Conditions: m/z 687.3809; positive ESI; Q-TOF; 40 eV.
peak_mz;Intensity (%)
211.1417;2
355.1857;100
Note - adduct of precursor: [2M+Na]+
From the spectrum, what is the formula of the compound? C16H24N6O2
Annotated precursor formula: C32H48N12NaO4+
Top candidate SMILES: CCN(CC)C(=O)N1CCC(c2nc(-c3nccn3C)no2)CC1
